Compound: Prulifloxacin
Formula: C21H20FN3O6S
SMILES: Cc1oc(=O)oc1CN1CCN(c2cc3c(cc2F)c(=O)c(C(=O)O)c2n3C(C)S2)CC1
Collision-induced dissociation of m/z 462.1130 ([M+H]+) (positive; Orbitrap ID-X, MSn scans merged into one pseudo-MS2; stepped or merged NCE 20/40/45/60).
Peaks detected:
{MZ 462.113 INT 52, MZ 360.135 INT 100, MZ 350.096 INT 10, MZ 289.044 INT 10, MZ 248.119 INT 34, MZ 246.104 INT 13, MZ 219.093 INT 10, MZ 205.077 INT 31, MZ 192.069 INT 12, MZ 191.061 INT 41, MZ 178.090 INT 9, MZ 177.058 INT 21, MZ 164.050 INT 43, MZ 138.091 INT 19, MZ 113.023 INT 11, MZ 75.023 INT 9, MZ 70.065 INT 18, MZ 69.033 INT 10, MZ 56.049 INT 10, MZ 43.018 INT 11}
